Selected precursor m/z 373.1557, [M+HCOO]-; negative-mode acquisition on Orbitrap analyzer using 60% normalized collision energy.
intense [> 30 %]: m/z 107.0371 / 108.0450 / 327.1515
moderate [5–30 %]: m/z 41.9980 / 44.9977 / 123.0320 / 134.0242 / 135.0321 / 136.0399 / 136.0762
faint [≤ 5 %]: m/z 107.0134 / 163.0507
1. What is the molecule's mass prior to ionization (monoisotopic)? 328.1587
2. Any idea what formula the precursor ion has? C20H22FN2O4-
3. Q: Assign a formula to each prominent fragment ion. 327.1515 C19H20FN2O2-; 135.0321 C7H5NO2-; 123.0320 C6H5NO2-; 108.0450 C6H6NO-; 107.0371 C6H5NO-
4. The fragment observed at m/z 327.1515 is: C19H20FN2O2-
5. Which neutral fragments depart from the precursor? CH2O2 (formic acid from the adduct) to 327.1515
6. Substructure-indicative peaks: 41.9980 = cyanate
7. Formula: C19H21FN2O2
8. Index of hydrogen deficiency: 10
9. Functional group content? amide, benzene ring, pyridine, aryl fluoride
10. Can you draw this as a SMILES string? Cc1cc(=O)[nH]cc1C(=O)N1CCCC(c2ccc(F)cc2)CC1
